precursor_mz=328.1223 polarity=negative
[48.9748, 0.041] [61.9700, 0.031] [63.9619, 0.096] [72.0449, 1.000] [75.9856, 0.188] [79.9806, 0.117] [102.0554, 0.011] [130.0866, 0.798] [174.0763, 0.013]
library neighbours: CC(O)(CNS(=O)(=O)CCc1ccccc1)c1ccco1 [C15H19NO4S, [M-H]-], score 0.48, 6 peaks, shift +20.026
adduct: [M-H]-
neutral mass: 329.1297
formula: C15H23NO5S
fragments: 79.9806 H2NO2S-, 75.9856 CH2NOS-, 72.0449 C3H6NO-
groups: alcohol, methoxy, sulfonamide, benzene ring
smiles: COc1ccc(CCS(=O)(=O)NCC2(O)CCOCC2)cc1
instrument: Orbitrap ID-X
collision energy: 60% (normalized)
